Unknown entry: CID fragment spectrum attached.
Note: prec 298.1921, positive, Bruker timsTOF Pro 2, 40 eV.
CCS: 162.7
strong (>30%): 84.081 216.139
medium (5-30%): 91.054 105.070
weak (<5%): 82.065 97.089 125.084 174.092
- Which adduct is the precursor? [M+H]+
- Write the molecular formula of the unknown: C18H23N3O
- Tentative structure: Cc1nccn1CC1CCCN1C(=O)CCc1ccccc1
